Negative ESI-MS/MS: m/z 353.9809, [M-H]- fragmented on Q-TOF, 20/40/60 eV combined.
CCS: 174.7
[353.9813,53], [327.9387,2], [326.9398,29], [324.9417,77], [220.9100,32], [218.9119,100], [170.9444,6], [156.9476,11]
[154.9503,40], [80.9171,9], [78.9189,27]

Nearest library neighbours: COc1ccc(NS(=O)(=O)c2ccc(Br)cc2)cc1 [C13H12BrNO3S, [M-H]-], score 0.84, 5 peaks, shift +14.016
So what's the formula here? C14H14BrNO3S
Which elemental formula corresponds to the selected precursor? C14H13BrNO3S-
What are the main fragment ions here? 324.9417 C12H8BrNO3S-; 218.9119 C6H4BrO2S-; 154.9503 C6H4Br-
Key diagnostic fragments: 78.9189 = bromide
Annotated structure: c1cc(S(=O)(=O)Nc2ccc(OCC)cc2)ccc1Br
Best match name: 4-bromo-N-(4-ethoxyphenyl)benzene-1-sulfonamide
